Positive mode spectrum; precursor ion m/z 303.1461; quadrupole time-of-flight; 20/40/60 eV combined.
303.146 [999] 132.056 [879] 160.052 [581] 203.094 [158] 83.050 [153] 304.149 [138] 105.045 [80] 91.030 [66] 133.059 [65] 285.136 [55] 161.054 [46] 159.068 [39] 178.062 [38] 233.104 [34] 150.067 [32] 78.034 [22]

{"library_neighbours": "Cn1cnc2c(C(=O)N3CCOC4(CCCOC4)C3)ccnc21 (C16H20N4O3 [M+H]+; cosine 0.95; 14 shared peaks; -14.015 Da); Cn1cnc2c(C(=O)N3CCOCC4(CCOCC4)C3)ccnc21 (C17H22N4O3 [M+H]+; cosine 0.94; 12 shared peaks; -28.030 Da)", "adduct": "[M+H]+", "formula": "C15H18N4O3", "neutral_losses": "H2O (water) to 285.136", "smiles": "Cn1cnc2c(C(=O)N3CCOC4(CCOC4)C3)ccnc21", "name": "9-{3-methyl-3H-imidazo[4,5-b]pyridine-7-carbonyl}-2,6-dioxa-9-azaspiro[4.5]decane"}
